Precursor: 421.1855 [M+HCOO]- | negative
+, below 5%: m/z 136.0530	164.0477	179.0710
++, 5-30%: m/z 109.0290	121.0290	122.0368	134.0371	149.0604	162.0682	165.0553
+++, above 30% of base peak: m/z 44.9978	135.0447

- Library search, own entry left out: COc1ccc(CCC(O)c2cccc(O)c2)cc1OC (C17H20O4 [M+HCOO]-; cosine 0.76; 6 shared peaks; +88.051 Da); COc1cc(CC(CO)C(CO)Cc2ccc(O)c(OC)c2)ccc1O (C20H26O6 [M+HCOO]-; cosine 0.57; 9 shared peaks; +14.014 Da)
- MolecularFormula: C21H28O6
- Unsaturation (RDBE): 8
- Predicted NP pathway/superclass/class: Shikimates and Phenylpropanoids; Diarylheptanoids
- Predicted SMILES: COc1cc(CCC(O)CC(O)CCc2ccc(O)c(OC)c2)ccc1O
- Compound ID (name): 1,7-bis(4-hydroxy-3-methoxyphenyl)heptane-3,5-diol
- Instrument: Orbitrap ID-X
- Collision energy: NCE 60
